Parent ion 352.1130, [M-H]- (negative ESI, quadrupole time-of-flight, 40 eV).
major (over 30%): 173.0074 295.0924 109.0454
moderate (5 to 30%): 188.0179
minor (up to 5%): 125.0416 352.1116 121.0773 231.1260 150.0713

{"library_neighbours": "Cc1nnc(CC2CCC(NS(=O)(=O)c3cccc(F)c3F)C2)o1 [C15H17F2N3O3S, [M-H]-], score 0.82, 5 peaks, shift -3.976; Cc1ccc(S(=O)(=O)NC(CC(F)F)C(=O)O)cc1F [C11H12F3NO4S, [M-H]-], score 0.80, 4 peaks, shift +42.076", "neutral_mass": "353.1209", "formula": "C16H20FN3O3S", "groups": "sulfonamide; benzene ring; aryl fluoride", "smiles": "Cc1nnc(CC2CCC(NS(=O)(=O)c3cc(F)ccc3C)C2)o1"}
